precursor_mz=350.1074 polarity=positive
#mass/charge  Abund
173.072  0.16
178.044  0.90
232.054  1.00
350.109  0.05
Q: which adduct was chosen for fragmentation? [M+H]+
Which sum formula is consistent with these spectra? C18H15N5OS
Structure, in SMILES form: N#Cc1ccccc1NC(=O)CCSc1nncn1-c1ccccc1
MS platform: Bruker timsTOF Pro 2
Energy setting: 20 eV
Collision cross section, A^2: 174.1
